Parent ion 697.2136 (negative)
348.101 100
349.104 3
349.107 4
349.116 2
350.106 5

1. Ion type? [2M-H]-
2. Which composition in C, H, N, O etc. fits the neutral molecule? C16H19N3O4S
3. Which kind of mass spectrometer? Bruker timsTOF Pro 2
4. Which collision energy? 20 eV
5. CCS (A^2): 247.6
